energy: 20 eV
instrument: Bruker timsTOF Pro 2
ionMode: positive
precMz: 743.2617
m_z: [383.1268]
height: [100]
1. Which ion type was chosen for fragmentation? [2M+Na]+
2. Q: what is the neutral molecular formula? C16H20N6O2S
